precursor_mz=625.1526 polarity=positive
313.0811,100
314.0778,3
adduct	[2M+H]+
formula	C12H16N4O2S2
instrument	Bruker timsTOF Pro 2
collision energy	40 eV
ccs	232.8
